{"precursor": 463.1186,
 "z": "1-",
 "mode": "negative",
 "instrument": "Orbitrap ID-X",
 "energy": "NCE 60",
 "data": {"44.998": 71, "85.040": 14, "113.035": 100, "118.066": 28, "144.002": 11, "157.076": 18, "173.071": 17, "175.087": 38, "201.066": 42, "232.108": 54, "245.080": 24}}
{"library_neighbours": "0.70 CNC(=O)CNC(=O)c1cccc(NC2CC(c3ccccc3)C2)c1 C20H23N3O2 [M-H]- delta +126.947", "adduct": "[M+HCOO]-", "formula": "C20H20ClFN4O3", "smiles": "CNC(=O)CNC(=O)c1cccc(NC2CCN(c3ccc(Cl)c(F)c3)C2=O)c1"}
